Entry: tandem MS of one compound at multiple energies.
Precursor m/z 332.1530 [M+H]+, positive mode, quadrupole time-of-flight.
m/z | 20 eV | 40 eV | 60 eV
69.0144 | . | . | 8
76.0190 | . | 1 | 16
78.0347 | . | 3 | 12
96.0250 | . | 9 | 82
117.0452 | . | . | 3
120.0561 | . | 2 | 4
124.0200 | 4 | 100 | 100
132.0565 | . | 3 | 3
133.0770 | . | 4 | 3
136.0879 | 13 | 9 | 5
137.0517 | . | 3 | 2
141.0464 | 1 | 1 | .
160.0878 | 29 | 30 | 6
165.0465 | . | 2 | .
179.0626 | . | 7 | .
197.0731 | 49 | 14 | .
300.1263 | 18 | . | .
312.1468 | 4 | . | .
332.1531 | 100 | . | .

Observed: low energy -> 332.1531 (C16H19FN5O2+) base peak; high energy -> 124.0200 (C6H3FNO+) base peak.
What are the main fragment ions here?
300.1263 C15H15FN5O+, 197.0731 C9H10FN2O2+, 124.0200 C6H3FNO+, 96.0250 C5H3FN+
Neutral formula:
C16H18FN5O2
Structure, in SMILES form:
COC1CC(c2nc(C3CC3)n[nH]2)N(C(=O)c2ccncc2F)C1
